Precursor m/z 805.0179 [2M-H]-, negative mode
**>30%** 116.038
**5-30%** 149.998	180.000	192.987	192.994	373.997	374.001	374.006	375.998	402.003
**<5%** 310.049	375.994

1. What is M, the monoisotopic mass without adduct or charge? 403.0118
2. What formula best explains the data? C14H9ClF3N5O2S
3. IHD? 11
4. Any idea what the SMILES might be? O=S(=O)(Nc1ccc(Cl)c(C(F)(F)F)c1)c1cccc(-n2cnnn2)c1
5. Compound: N-[4-chloro-3-(trifluoromethyl)phenyl]-3-(1H-1,2,3,4-tetrazol-1-yl)benzene-1-sulfonamide
6. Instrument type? Bruker timsTOF Pro 2
7. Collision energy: 60 eV
8. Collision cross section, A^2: 258.0
